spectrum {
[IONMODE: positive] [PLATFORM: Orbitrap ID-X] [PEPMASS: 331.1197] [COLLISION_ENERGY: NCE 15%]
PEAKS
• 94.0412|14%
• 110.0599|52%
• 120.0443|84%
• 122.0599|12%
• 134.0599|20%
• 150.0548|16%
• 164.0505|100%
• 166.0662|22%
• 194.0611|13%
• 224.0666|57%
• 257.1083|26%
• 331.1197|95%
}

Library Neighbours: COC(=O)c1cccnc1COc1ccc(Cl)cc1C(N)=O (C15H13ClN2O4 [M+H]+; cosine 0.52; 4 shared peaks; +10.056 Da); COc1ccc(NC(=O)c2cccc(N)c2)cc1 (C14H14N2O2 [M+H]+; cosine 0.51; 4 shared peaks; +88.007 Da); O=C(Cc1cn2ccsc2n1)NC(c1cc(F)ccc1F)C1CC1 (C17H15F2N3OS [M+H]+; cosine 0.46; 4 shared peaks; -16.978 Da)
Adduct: [M+H]+
Candidate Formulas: C16H15FN4O3 (-1.2 ppm), C19H22OS2 (+3.7 ppm), C15H22O6S (-3.9 ppm); 36 CHNOPSFCl formulas within 5 ppm
Formula: C16H15FN4O3
Fragments: 134.0599 C8H8NO+, 120.0443 C7H6NO+
Groups: amide; alcohol; benzene ring; furan; aryl fluoride
Smiles: o1cccc1C(O)Cn1cc(C(=O)Nc2cccc(F)c2C)nn1
